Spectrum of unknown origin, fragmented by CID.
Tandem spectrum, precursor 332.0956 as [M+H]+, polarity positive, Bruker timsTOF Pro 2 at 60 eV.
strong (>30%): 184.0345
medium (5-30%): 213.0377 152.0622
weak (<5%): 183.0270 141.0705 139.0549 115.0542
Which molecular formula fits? C17H17NO4S. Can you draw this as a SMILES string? C(=O)(O)C(C)(O)CNC(=O)c1ccccc1Sc1ccccc1.
